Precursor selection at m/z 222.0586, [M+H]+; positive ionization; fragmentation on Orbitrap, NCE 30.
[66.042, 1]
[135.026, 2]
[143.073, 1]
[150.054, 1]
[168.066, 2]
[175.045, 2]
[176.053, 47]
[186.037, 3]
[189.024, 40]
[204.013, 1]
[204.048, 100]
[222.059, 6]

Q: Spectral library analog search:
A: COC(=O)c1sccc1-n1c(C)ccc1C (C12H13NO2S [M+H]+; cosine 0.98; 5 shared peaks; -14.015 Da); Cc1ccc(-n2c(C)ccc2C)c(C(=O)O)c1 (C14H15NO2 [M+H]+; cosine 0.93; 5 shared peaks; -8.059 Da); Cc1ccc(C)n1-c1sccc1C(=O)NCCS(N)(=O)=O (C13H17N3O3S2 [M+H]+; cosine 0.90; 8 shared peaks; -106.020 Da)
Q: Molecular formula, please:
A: C11H11NO2S
Q: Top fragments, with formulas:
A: 204.048 C11H10NOS+; 189.024 C10H7NOS+; 176.053 C10H10NS+
Q: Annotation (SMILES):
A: s1ccc(-n2c(C)ccc2C)c1C(=O)O
